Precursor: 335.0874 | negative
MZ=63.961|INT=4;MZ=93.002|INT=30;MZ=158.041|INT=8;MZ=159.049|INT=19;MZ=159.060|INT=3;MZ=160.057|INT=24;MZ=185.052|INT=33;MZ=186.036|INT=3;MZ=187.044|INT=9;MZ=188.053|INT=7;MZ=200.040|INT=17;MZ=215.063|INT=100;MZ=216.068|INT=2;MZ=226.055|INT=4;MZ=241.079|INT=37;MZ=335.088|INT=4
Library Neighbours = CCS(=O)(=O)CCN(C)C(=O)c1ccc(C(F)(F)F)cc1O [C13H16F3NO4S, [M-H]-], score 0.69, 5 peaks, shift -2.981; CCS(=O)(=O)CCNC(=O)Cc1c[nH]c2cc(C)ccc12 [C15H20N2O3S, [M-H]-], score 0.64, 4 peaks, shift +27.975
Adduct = [M-H]-
Formula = C16H17FN2O3S
Precursor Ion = C16H16FN2O3S-
Fragments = 241.079 C14H10FN2O-, 215.063 C12H8FN2O-, 185.052 C11H6FN2-
Smiles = CCS(=O)(=O)C1CN(C(=O)c2c[nH]cc2-c2ccc(F)cc2)C1
Instrument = Bruker timsTOF Pro 2
Collision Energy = 40 eV
Ccs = 172.8
